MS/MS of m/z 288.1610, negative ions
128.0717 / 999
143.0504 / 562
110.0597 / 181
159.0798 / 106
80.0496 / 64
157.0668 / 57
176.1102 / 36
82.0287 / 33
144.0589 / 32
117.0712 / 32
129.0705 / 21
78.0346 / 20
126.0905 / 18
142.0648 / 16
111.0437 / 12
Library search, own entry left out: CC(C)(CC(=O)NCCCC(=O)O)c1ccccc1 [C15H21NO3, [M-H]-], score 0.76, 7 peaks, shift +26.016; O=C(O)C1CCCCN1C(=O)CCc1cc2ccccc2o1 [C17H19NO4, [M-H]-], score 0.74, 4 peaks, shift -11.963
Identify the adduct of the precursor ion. [M-H]-
neutral_monoisotopic_mass: 289.1678
Empirical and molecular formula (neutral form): C17H23NO3
Structure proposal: Cc1ccccc1C(C)CC(=O)NC1CCC(C(=O)O)C1
Instrument: Bruker timsTOF Pro 2
Which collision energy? 60 eV
Collision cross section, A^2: 183.3
